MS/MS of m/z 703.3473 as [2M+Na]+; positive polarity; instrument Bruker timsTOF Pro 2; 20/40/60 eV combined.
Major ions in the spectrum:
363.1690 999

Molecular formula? C20H24N2O3
Fragment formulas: 363.1690 C20H24N2NaO3+
How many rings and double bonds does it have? 10
